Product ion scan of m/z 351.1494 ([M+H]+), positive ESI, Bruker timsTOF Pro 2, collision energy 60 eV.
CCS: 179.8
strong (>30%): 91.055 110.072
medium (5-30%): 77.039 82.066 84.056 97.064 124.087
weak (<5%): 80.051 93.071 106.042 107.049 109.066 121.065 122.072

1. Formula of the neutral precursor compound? C16H22N4O3S
2. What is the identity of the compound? 1-(2-methoxy-5-methylbenzenesulfonyl)-4-(4-methyl-4H-1,2,4-triazol-3-yl)piperidine
3. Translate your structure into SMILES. COc1ccc(C)cc1S(=O)(=O)N1CCC(c2nncn2C)CC1
